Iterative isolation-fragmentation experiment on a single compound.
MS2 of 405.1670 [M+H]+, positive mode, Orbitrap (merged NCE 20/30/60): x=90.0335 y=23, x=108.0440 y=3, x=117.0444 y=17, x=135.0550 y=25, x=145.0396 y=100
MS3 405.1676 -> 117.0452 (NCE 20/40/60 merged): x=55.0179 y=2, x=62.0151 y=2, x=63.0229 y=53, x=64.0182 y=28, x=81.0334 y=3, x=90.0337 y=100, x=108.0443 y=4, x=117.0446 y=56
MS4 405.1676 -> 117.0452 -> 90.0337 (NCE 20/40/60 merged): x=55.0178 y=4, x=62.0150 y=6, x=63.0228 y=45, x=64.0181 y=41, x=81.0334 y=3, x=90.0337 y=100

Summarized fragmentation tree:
C21H21N6O3+ -(C14H16N4O3)-> C7H5N2+ -(CHN)-> C6H4N+
FORMULA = C21H20N6O3
SMILES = O=C1COCC(CC2CN(C(=O)c3cccc(-n4cnnn4)c3)c3ccccc32)N1
